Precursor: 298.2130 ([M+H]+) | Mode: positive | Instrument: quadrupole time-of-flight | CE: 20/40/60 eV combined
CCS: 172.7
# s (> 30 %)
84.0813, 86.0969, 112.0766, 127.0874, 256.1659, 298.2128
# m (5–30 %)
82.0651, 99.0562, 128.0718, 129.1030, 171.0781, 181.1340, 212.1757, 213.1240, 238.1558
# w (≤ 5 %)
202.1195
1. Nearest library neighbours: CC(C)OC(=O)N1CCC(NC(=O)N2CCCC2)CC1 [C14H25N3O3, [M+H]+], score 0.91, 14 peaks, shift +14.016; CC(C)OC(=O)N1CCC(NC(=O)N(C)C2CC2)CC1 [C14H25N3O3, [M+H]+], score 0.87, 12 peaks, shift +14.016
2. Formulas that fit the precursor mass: C8H27N9OS (-0.7 ppm), C15H27N3O3 (+1.6 ppm), C13H26F3N3O (+9.8 ppm); 11 CHNOPSFCl formulas within 10 ppm
3. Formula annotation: C15H27N3O3
4. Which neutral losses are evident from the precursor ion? C3H6 (propene) to 256.1659
5. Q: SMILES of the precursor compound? CC(C)OC(=O)N1CCC(NC(=O)N(C)CC2CC2)CC1
